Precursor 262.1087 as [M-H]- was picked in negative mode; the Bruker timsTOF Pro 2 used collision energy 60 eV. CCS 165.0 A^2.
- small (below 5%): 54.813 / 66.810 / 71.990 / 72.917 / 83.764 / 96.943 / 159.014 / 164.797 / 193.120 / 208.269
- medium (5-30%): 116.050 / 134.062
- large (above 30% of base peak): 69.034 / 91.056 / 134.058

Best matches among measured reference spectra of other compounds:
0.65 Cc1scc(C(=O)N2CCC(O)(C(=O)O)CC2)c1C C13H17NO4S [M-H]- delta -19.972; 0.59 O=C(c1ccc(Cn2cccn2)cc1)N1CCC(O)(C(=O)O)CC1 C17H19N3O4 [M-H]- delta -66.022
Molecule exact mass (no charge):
263.1158
Chemical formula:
C14H17NO4
Fragmentation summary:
134.062 C8H8NO-, 116.050 C8H6N-, 91.056 C7H7-, 69.034 C4H5O-
Which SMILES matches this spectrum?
Cc1ccccc1C(=O)N1CCC(O)(C(=O)O)CC1
